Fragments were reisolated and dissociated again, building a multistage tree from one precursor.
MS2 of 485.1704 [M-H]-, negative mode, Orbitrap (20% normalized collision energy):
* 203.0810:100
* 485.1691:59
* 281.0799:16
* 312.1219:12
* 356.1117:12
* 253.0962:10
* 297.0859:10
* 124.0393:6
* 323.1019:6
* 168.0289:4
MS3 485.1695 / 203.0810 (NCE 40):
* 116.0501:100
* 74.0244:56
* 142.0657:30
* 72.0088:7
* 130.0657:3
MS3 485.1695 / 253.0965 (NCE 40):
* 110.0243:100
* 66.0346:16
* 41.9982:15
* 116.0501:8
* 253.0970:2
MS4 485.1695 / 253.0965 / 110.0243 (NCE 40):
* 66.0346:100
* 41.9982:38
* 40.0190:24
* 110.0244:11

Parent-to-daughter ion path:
C28H25N2O6-, minus C17H14O4 gives C11H11N2O2-
FORMULA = C28H26N2O6
CLASS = Phenylpropanoids and polyketides > Coumarins and derivatives
SMILES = Cc1oc2cc3oc(=O)c(CCC(=O)NC(Cc4c[nH]c5ccccc45)C(=O)O)c(C)c3cc2c1C
NAME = EiM07-28450
